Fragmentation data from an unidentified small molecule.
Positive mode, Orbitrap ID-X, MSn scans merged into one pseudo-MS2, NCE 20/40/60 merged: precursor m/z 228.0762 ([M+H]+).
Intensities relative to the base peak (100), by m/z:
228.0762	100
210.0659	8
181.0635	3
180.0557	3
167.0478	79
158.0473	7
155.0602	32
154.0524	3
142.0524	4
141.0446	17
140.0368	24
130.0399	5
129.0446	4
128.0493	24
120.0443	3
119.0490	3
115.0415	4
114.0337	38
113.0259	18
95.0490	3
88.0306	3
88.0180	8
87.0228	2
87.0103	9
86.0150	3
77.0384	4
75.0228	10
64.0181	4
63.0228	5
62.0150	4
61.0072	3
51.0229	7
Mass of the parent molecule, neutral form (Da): 227.0695
Any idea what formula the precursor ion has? C12H10N3O2+
What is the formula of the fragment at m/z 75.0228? C6H3+
Identify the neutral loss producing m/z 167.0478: C2H5O2
Which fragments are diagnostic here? 77.0384 = phenyl
Formula: C12H9N3O2
Degree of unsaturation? 10
Functional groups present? carboxylic acid, nitrile, benzene ring, pyrazole
Give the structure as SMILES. Cc1cc(C(=O)O)nn1-c1cccc(C#N)c1
